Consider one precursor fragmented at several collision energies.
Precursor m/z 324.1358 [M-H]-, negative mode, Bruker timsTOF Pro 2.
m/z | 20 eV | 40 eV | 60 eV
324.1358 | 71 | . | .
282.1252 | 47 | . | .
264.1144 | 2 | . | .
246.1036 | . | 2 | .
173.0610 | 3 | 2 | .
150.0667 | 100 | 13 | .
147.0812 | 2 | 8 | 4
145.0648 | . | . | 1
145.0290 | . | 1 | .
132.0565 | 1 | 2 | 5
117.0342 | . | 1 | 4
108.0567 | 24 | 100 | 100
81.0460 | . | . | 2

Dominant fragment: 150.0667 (C7H8N3O-) at low energy, 108.0567 (C5H6N3-) at high energy.
Question: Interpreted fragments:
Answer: 282.1252 C16H16N3O2-, 150.0667 C7H8N3O-, 108.0567 C5H6N3-
Question: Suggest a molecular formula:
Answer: C18H19N3O3
Question: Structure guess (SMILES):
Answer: CC(=O)Nc1cccnc1NC(=O)CC1CCOc2ccccc21
